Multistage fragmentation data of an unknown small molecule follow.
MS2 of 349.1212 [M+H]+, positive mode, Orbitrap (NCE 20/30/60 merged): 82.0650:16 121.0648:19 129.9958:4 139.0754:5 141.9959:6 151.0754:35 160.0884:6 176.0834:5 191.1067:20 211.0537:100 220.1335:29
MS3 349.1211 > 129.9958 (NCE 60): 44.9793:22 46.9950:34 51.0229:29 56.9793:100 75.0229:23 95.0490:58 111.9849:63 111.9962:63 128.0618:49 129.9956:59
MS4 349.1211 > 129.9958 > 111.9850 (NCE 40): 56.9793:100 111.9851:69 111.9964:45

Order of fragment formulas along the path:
C17H21N2O4S+ -(C13H17NO2)-> C4H4NO2S+ -(H2O)-> C4H2NOS+
Top-ranked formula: C17H20N2O4S. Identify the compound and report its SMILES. COc1ccc(C2CCCN2Cc2nc(C(=O)O)cs2)c(OC)c1.
